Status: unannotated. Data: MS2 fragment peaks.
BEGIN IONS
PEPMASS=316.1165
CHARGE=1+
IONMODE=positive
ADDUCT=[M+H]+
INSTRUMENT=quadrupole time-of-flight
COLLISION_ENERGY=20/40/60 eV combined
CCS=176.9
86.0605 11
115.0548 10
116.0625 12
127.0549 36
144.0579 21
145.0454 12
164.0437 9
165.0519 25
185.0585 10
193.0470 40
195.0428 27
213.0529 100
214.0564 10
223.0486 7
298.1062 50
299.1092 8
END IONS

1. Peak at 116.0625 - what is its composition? C9H8+
2. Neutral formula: C15H16F3NO3
3. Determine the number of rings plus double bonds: 7
4. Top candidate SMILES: CC(CNC(=O)C1CC1c1ccc(C(F)(F)F)cc1)C(=O)O
